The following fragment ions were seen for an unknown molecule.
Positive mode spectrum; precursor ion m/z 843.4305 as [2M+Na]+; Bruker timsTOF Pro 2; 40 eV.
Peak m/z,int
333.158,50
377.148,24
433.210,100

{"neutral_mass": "410.2206", "formula": "C24H30N2O4", "rdbe": "11", "smiles": "CC(C)(C)OC(=O)N1CCC(NC(=O)c2ccc(COc3ccccc3)cc2)CC1"}
